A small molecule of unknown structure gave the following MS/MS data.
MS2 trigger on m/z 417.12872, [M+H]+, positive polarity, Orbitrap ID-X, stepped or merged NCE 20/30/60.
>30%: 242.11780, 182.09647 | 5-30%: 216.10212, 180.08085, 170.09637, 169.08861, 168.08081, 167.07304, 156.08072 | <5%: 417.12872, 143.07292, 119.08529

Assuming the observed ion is [M+H]+, M is 417.12872 - 1.0073 = 416.1214 Da.
Elemental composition C21H21FN2O4S (+2.0 ppm, RDBE 12), picked from 107 formulas within 5 ppm.
Can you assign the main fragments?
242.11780 C15H16NO2+, loss of C6H6FNO2S
216.10212 C13H14NO2+, loss of C8H8FNO2S
182.09647 C13H12N+, loss of C8H10FNO4S
180.08085 C13H10N+, loss of C8H12FNO4S
170.09637 C12H12N+, loss of C9H10FNO4S
168.08081 C12H10N+, loss of C9H12FNO4S
156.08072 C11H10N+, loss of C10H12FNO4S
Explained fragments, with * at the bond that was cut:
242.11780 *C1CCc2c(c3ccccc3n2CCC(=O)O)C1
182.09647 *Cn1c2c(c3ccccc31)CC(*)CC2
180.08085 *Cn1c2c(c3ccccc31)CC(*)CC2
170.09637 *C1CCc2c(c3ccccc3n2*)C1
Identify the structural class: Indoles and derivatives / Carbazoles
The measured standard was Ramatroban (C21H21FN2O4S), SMILES O=C(O)CCn1c2c(c3ccccc31)CC(NS(=O)(=O)c1ccc(F)cc1)CC2.
